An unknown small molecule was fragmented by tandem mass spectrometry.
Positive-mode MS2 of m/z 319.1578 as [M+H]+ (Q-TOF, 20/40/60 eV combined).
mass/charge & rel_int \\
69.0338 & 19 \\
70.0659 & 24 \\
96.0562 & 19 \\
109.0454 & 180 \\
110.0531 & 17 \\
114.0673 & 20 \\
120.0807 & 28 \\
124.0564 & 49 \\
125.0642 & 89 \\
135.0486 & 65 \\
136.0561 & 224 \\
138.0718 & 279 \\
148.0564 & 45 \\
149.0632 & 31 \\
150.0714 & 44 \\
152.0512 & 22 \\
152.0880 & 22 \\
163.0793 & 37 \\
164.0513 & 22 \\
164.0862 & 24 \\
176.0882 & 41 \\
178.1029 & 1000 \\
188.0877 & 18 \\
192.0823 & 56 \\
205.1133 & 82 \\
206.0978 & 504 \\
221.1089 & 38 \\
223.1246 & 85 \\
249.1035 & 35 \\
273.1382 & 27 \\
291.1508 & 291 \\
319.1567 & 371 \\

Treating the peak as [M+H]+ leaves a neutral of 319.1578 - 1.0073 = 318.1505 Da.
Taking C16H19FN4O2 from the 36 candidates at 10 ppm (+4.1 ppm error, RDBE 9).
Candidate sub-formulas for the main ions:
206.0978 C12H13FNO+, loss of C4H7N3O
178.1029 C11H13FN+, loss of C5H7N3O2
138.0718 C8H9FN+, loss of C8H11N3O2
136.0561 C8H7FN+, loss of C8H13N3O2
109.0454 C7H6F+, loss of C9H14N4O2; fluorobenzyl
Which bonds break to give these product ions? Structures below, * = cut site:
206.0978 *C1CCCN(c2ccc(F)cc2C)C1=O
138.0718 *CN(*)c1ccc(F)cc1C
136.0561 *CN(*)c1ccc(F)cc1C
109.0454 *c1ccc(F)cc1C
Hence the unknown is Cc1cc(F)ccc1N1CCCC(n2cc(CCO)nn2)C1=O, corresponding to C16H19FN4O2.
